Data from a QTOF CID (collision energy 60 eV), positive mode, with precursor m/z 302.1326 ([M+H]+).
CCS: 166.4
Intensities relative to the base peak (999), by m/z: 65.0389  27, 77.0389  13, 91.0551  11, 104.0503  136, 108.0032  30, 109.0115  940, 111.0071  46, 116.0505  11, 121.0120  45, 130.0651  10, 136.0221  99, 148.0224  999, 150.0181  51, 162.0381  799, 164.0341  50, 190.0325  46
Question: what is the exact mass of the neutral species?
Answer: 301.1249
Question: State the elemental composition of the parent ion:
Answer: C16H20N3OS+
Question: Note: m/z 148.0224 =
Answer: C8H6NS+
Question: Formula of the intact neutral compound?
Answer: C16H19N3OS
Question: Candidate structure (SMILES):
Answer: CC(C)N(CCC#N)C(=O)CCc1nc2ccccc2s1
